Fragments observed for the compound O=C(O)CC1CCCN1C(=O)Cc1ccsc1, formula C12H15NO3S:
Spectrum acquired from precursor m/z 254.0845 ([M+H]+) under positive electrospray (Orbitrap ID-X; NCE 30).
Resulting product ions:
[70.0651, 100.0] / [97.0107, 17.4] / [112.0757, 2.5] / [130.0863, 22.1] / [194.0634, 17.9]
[236.0741, 3.1]
